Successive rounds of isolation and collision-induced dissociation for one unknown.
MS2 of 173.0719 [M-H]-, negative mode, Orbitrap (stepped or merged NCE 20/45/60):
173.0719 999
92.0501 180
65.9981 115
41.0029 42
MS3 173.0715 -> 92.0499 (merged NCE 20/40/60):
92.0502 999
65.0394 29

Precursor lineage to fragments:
C10H9N2O- -(C4H3NO)-> C6H6N-
formula	C10H10N2O
class	Pyrazolines
np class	Alkaloids > Anthranilic acid alkaloids
name	edaravone
smiles	CC1=NN(c2ccccc2)C(=O)C1
